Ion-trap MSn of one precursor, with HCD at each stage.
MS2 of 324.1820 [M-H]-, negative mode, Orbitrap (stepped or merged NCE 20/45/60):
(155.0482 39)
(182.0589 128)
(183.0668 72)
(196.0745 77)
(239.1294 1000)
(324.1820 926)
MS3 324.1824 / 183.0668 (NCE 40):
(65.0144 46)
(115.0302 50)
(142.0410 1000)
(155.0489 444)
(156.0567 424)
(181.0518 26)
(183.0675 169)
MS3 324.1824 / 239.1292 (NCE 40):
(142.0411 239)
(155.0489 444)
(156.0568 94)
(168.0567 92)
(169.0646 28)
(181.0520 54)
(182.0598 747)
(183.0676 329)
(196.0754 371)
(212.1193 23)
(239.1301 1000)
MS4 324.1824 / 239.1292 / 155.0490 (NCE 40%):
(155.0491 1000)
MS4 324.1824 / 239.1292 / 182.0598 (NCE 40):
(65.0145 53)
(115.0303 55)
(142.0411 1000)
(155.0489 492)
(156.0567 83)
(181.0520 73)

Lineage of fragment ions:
C18H22N5O-, minus C8H15NO gives C10H7N4-
C18H22N5O-, minus C4H7NO gives C14H15N4-, minus C4H9 gives C10H6N4-
{"formula": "C18H23N5O", "smiles": "CCCNC(=O)c1c(N)n(CC(C)C)c2nc3ccccc3nc12"}
